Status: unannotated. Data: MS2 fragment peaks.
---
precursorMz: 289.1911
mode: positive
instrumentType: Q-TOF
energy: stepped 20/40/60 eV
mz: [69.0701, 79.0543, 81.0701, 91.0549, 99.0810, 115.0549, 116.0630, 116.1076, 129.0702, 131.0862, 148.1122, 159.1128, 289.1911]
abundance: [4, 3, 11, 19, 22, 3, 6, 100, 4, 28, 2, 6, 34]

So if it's [M+H]+, the molecule itself is 289.1911 - 1.0073 = 288.1838 Da.
11 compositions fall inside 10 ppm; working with C17H24N2O2 (+0.2 ppm; RDBE 7).
Sub-formulas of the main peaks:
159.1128 C7H15N2O2+, loss of C10H10
131.0862 C10H11+, loss of C7H14N2O2
116.1076 C6H14NO+, loss of C11H11NO
116.0630 C9H8+, loss of C8H17N2O2
99.0810 C6H11O+, loss of C11H14N2O
91.0549 C7H7+, loss of C10H18N2O2; benzyl/tropylium
81.0701 C6H9+, loss of C11H16N2O2
Substructure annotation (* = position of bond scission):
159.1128 *NC(=O)NC(C)C1CCOC1
131.0862 *C1(C)Cc2ccccc2C1
116.1076 *NC(C)C1CCOC1
116.0630 *C1(*)Cc2ccccc2C1
Compound: CC(NC(=O)NC1(C)Cc2ccccc2C1)C1CCOC1; Formula: C17H24N2O2
